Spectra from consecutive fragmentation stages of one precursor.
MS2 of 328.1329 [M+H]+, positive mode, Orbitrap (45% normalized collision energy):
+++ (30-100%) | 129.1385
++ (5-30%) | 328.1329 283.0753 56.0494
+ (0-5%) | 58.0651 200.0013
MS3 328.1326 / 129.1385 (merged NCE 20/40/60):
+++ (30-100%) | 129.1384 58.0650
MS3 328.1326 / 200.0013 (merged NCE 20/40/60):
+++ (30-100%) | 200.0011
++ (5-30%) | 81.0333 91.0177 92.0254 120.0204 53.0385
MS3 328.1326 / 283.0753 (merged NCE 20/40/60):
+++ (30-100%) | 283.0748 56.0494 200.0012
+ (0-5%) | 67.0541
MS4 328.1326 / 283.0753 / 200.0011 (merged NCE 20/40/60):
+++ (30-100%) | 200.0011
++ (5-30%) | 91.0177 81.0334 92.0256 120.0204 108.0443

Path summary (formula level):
C14H22N3O4S+, minus C7H16N2 gives C7H6NO4S+
C14H22N3O4S+, minus C2H7N gives C12H15N2O4S+, minus C5H9N gives C7H6NO4S+
1. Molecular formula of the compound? C14H21N3O4S
2. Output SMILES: c1cc(S(N)(=O)=O)cc(C(=O)NC2CCN(C)CC2)c1OC
3. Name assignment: 5-(aminosulfonyl)-2-methoxy-N-(1-methyl-4-piperidinyl)benzamide
